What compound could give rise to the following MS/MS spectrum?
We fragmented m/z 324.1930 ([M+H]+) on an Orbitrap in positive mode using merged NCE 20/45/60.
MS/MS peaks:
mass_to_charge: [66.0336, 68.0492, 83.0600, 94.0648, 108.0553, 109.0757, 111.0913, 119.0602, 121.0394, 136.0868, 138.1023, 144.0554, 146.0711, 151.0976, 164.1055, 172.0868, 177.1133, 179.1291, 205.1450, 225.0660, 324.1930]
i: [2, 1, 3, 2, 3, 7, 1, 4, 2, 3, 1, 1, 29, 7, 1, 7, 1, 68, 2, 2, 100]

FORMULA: C17H21N7
SMILES: CCNc1cc(C)nc(N2CCN(c3cc(C#N)ccn3)CC2)n1
